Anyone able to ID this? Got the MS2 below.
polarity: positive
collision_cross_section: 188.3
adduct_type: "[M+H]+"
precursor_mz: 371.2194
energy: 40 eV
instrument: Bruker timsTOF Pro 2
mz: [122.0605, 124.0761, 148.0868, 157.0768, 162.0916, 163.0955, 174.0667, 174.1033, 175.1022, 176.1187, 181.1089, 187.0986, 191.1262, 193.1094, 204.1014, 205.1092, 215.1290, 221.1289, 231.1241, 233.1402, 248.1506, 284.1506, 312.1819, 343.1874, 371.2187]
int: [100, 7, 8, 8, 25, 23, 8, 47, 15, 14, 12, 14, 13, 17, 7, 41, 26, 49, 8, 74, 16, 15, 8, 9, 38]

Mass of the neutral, [M+H]+ basis: 371.2194 - 1.0073 = 370.2121 Da
Formula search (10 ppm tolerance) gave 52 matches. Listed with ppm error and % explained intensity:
C19H26N6O2 +1.1 ppm, 97%
C16H27FN6O3 -2.0 ppm, 86%
C17H31N4O3P -3.4 ppm, 86%
C18H30N2O6 +4.7 ppm, 92%
The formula C19H26N6O2 best accounts for the observed fragments, at +1.1 ppm and RDBE 10.
Assign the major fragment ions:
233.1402 C12H17N4O+, loss of C7H10N2O
215.1290 C12H15N4+, loss of C7H12N2O2
205.1092 C10H13N4O+, loss of C9H14N2O
193.1094 C9H13N4O+, loss of C10H14N2O
174.1033 C10H12N3+, loss of C9H15N3O2
162.0916 C10H12NO+, loss of C9H15N5O
122.0605 C7H8NO+, loss of C12H19N5O
The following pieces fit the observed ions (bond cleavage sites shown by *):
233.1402 *C1CCN(c2nc(C(=O)NC)nc(C)c2C)C1
122.0605 *Cc1cncc(OC)c1
Record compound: 4-[(3R)-3-{[(5-methoxypyridin-3-yl)methyl]amino}pyrrolidin-1-yl]-N,5,6-trimethylpyrimidine-2-carboxamide [C19H26N6O2] CNC(=O)c1nc(C)c(C)c(N2CCC(NCc3cncc(OC)c3)C2)n1
